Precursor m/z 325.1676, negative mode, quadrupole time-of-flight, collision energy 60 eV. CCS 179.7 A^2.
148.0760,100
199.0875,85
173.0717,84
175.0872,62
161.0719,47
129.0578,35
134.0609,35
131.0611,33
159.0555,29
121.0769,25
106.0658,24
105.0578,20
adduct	[M-H]-
neutral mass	326.1743
formula	C18H22N4O2
fragments	199.0875 C12H11N2O-, 173.0717 C10H9N2O-, 148.0760 C9H10NO-
smiles	n1cc(C2CCN(C(=O)c3ccc(C)c(NC(C)=O)c3)C2)cn1C
name	N-{2-methyl-5-[3-(1-methyl-1H-pyrazol-4-yl)pyrrolidine-1-carbonyl]phenyl}acetamide
